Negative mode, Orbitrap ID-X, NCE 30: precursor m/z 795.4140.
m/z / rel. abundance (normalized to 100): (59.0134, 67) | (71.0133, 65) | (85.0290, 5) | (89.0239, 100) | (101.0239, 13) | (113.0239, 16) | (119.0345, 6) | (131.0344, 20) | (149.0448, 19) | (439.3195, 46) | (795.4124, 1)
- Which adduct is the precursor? [M-H]-
- What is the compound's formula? C41H64O15
- Name: Dianchinenoside B
- In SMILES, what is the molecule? C1CC(C)(C)CC2C3=CCC4C5(C)CCC(OC6OCC(O)C(O)C6O)C(C)(C(=O)O)C5CCC4(C)C3(C)CC(O)C12C(=O)OC1OC(CO)C(O)C(O)C1O
